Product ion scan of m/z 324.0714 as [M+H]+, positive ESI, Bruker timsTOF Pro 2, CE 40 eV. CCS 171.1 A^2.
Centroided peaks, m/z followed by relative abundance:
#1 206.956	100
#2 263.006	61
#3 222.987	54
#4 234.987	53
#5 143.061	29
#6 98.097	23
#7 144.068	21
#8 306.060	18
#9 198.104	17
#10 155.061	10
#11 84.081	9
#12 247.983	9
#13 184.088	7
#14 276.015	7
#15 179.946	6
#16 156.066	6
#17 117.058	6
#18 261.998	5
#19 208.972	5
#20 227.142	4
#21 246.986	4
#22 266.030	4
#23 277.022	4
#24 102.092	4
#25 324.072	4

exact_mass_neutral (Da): 323.0633. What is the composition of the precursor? C14H19BrN3O+. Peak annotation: 306.060 C14H17BrN3+, 234.987 C10H8BrN2+, 222.987 C9H8BrN2+, 206.956 C8H4BrN2+, 198.104 C12H12N3+, 144.068 C9H8N2+, 143.061 C9H7N2+, 98.097 C6H12N+. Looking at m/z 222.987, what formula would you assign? C9H8BrN2+. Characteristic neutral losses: H2O (water) to 306.060. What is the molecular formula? C14H18BrN3O. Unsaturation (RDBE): 7. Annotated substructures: alcohol; tertiary amine; aniline nitrogen; nitrile; benzene ring; piperazine; aryl bromide. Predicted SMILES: CC(O)CN1CCN(c2ccc(C#N)cc2Br)CC1. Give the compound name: 3-bromo-4-{4-[(2R)-2-hydroxypropyl]piperazin-1-yl}benzonitrile.
